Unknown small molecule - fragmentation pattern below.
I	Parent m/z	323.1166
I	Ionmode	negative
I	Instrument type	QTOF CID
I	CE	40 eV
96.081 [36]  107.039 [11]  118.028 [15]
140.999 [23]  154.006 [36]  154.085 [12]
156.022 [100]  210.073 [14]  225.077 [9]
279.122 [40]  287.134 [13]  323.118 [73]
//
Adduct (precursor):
[M-H]-
Parent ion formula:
C16H20ClN2O3-
Can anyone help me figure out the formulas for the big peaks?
279.122 C15H20ClN2O-; 225.077 C11H14ClN2O-; 154.085 C8H12NO2-; 118.028 C7H4NO-; 96.081 C6H10N-
Chemical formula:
C16H21ClN2O3
Degree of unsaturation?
7
What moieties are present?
carboxylic acid; methoxy; tertiary amine; aniline nitrogen; benzene ring; piperazine; aryl chloride
SMILES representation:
O=C(O)C1(CN2CCN(c3cc(OC)ccc3Cl)CC2)CC1
Any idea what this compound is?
1-{[4-(2-chloro-5-methoxyphenyl)piperazin-1-yl]methyl}cyclopropane-1-carboxylic acid
